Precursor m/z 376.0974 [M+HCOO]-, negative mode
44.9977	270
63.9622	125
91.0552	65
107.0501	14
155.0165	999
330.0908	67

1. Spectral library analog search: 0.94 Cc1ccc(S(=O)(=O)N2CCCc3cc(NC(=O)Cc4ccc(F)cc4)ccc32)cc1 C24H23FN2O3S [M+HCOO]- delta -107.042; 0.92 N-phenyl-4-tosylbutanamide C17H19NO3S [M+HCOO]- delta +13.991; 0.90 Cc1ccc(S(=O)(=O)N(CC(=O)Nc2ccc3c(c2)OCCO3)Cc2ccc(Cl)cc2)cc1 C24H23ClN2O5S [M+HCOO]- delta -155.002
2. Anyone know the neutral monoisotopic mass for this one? 331.0991
3. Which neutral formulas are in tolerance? C16H17N3O3S (+0.4 ppm), C9H17N9OS2 (-1.7 ppm), C9H11F6N7 (+3.6 ppm), C11H12F3N7O2 (-3.8 ppm); 33 CHNOPSFCl formulas within 5 ppm
4. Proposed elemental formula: C16H17N3O3S
5. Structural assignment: Cc1ccc(S(=O)(=O)N2c3ccccc3NCC2C(N)=O)cc1
6. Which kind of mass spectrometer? Orbitrap ID-X
7. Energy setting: NCE 15/20/60 merged
